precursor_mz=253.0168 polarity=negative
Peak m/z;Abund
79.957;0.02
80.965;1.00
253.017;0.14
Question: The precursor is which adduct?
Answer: [M-H]-
Question: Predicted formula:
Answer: C11H10O5S
Question: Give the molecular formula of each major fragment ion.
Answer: 80.965 HO3S-
Question: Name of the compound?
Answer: Menadione bisulfite
Question: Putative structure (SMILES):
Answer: C1(=O)c2ccccc2C(=O)CC1(C)S(=O)(=O)O
Question: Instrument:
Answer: Orbitrap ID-X
Question: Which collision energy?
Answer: NCE 15/20/60 merged
